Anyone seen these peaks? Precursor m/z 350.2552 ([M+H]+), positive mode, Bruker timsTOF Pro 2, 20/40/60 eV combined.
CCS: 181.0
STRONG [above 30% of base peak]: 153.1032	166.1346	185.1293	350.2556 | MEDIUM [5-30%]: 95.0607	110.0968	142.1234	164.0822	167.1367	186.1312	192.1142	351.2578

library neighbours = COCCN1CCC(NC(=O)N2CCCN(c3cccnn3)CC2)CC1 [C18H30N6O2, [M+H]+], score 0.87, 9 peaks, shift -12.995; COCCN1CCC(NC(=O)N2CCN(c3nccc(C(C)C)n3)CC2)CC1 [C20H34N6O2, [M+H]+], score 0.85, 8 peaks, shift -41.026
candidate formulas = C18H31N5O2 (+0.4 ppm), C13H32ClN9 (+2.9 ppm), C17H36ClN3O2 (-4.8 ppm); 11 CHNOPSFCl formulas within 10 ppm
formula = C18H31N5O2
groups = methoxy, tertiary amine, urea, piperidine, imidazole
smiles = COCCN1CCC(NC(=O)N2CCC(c3cncn3C)CC2)CC1
